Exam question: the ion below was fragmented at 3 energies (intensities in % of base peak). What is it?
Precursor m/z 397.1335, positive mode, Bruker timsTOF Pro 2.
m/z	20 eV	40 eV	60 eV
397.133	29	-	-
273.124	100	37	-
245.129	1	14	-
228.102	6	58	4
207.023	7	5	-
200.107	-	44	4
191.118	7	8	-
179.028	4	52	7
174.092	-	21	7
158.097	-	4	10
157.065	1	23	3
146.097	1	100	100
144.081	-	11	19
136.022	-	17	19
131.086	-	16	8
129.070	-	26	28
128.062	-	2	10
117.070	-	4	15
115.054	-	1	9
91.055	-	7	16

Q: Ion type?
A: [M+H]+
Q: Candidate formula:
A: C20H20N4O3S
Q: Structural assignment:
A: NC(=O)C1(c2ccccc2)CCN(C(=O)CCc2nc(-c3cccs3)no2)C1
